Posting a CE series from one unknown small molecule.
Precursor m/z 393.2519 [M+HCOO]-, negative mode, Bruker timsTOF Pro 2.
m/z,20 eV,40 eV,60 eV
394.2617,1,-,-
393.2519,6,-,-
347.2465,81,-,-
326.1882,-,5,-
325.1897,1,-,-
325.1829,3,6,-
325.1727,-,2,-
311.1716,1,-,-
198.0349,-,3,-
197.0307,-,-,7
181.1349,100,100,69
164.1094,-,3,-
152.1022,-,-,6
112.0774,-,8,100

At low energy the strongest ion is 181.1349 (C10H17N2O-), but at high energy 112.0774 (C6H10NO-) outgrows it.
fragments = 347.2465 C19H31N4O2-, 181.1349 C10H17N2O-, 112.0774 C6H10NO-
formula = C19H32N4O2
smiles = O=C(NCC1CC1)C1CCCN(C(=O)NCC2CCN(C3CC3)C2)C1
